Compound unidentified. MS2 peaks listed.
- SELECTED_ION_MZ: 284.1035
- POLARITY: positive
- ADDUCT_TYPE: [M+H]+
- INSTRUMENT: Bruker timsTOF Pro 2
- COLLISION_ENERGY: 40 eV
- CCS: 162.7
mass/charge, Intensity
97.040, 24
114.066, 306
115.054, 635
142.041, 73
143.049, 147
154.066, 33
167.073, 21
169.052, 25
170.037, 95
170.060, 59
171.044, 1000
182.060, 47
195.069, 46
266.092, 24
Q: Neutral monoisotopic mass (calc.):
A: 283.0957
Q: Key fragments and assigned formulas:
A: 143.049 C10H7O+; 115.054 C9H7+; 114.066 C4H8N3O+
Q: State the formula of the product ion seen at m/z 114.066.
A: C4H8N3O+
Q: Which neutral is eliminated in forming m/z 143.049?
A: C5H7N3O2
Q: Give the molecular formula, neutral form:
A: C15H13N3O3
Q: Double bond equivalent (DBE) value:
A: 11
Q: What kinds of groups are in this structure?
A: amide, phenol, benzene ring
Q: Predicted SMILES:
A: CNC(=O)Cc1noc(-c2cc3ccccc3cc2O)n1
